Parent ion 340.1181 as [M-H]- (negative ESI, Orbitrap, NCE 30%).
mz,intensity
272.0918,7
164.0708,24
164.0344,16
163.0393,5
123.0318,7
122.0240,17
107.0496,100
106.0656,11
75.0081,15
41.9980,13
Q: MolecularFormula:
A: C19H19NO5
Q: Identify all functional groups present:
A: amide; alcohol; benzene ring; furan
Q: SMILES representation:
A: Cc1ccccc1OCC(=O)NCC(O)(c1ccoc1)c1ccco1
